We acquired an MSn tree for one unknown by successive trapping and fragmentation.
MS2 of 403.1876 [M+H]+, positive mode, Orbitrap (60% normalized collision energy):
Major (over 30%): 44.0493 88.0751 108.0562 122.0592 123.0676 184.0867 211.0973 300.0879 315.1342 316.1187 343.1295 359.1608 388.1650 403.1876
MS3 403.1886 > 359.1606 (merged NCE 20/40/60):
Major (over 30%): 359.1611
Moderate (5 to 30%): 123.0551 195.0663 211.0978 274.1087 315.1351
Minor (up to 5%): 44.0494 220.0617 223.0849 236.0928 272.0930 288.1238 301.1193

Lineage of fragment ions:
C22H23N6O2+ -(C2H4O)-> C20H19N6O+
1. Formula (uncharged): C22H22N6O2
2. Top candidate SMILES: COc1ccc(Nc2nc(N3CCOCC3)c3cnn(-c4ccccc4)c3n2)cc1
